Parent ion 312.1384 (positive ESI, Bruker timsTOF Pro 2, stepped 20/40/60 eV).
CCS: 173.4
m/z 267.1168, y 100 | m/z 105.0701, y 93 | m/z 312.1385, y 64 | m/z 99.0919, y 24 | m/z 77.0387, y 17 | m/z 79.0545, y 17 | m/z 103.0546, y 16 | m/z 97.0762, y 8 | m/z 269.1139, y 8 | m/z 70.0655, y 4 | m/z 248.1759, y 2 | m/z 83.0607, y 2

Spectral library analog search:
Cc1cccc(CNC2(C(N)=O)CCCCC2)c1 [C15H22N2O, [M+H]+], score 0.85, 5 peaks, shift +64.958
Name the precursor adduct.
[M+H]+
Elemental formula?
C14H21N3O3S
Determine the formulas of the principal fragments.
267.1168 C13H19N2O2S+, 105.0701 C8H9+, 99.0919 C5H11N2+, 79.0545 C6H7+, 77.0387 C6H5+
Canonical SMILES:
C(C(N)=O)N1CCN(S(=O)(=O)CCc2ccccc2)CC1
